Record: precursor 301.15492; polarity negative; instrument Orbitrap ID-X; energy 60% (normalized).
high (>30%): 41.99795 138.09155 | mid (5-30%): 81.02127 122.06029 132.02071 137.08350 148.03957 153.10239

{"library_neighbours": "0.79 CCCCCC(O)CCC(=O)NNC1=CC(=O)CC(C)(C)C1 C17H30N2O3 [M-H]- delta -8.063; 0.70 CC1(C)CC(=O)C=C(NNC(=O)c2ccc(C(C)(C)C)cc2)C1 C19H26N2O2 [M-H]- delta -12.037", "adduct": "[M-H]-", "formula": "C17H22N2O3", "precursor_ion": "C17H21N2O3-", "rdbe": "8", "name": "N'-(5,5-dimethyl-3-oxo-1-cyclohexen-1-yl)-2-(4-methoxyphenyl)acetohydrazide", "smiles": "COc1ccc(CC(=O)NNC2=CC(=O)CC(C)(C)C2)cc1"}
